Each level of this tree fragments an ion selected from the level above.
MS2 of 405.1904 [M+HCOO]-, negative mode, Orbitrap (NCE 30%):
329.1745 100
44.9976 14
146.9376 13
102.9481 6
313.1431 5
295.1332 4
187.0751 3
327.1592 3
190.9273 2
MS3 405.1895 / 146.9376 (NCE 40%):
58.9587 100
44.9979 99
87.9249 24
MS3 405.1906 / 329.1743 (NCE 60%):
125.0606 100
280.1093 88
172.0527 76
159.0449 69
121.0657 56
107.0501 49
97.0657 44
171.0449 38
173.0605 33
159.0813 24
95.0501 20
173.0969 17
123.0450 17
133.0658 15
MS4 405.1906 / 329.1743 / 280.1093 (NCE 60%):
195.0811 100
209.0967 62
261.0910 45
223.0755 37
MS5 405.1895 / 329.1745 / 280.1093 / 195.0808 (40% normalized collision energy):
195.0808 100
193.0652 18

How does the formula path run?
C22H29O7-, minus C2H4O3 gives C20H25O4-, minus C2H9O gives C18H16O3-, minus C4H5O2 gives C14H11O-
Formula: C21H28O5
Class: Hydroxysteroids
Smiles: CC12C=CC(=O)C=C1CCC1C2C(O)CC2(C)C1CCC2(O)C(=O)CO
Name: prednisolone
